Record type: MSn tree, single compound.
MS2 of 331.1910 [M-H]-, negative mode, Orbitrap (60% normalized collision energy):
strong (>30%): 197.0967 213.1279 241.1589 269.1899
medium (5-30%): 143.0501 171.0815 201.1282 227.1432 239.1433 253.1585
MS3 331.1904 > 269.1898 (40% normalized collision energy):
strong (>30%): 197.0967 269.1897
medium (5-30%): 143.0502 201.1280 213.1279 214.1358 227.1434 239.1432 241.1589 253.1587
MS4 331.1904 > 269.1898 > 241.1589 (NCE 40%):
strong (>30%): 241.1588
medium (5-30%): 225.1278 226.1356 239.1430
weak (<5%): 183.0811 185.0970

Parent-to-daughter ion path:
C20H27O4- -(CH2O3)-> C19H25O- -(C2H4)-> C17H21O-
Q: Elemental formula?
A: C20H28O4
Q: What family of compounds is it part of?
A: Benzenoids > Phenanthrenes and derivatives > Hydrophenanthrenes
Q: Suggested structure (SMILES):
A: C1CC(C)(C)C2CC(=O)C3=CC(C)(C=C)CCC3(O)C2(C(=O)O)C1
Q: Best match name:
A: sphaeropsidin C
